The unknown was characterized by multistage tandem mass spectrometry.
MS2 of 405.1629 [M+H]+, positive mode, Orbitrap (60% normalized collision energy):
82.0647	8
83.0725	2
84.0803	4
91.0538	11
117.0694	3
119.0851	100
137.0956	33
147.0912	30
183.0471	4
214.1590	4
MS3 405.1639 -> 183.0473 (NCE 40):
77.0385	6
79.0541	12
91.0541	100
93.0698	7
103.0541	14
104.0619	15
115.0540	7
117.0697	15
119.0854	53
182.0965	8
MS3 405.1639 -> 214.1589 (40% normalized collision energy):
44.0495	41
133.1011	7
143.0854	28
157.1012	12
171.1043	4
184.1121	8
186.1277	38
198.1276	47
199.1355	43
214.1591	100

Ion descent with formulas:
C21H26FN2O3S+ -(C12H15FN2O)-> C9H11O2S+
Formula: C21H25FN2O3S
Smiles: Cc1cc(C)c(S(=O)(=O)N2CCCC(C(=O)Nc3ccccc3F)C2)c(C)c1
